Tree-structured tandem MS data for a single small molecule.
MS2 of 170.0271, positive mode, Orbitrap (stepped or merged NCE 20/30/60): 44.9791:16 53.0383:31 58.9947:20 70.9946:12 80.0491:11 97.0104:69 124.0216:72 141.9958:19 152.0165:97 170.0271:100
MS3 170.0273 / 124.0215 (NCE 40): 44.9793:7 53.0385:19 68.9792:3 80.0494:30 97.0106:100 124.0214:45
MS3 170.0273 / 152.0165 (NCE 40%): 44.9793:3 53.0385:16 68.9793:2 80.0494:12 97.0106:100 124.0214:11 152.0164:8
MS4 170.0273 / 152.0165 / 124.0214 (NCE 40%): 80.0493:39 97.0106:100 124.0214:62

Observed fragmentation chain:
C7H8NO2S+, minus CH2O2 gives C6H6NS+
C7H8NO2S+, minus H2O gives C7H6NOS+, minus CO gives C6H6NS+
Adduct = [M+H]+
Formula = C7H7NO2S
Smiles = OC(=O)c1scnc1C1CC1
Name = 4-cyclopropyl-1,3-thiazole-5-carboxylic acid
